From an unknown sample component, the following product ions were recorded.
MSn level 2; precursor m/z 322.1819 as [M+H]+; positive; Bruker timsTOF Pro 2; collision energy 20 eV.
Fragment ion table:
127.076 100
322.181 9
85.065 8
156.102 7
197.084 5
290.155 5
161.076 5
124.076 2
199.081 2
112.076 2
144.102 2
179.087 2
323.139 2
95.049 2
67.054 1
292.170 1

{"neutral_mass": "321.1740", "precursor_ion": "C18H25FNO3+", "formula": "C18H24FNO3", "rdbe": "7", "groups": "amide, methoxy, benzene ring, aryl fluoride", "smiles": "COCCC1(C(=O)NCC2CCOC2c2ccc(F)cc2)CC1"}
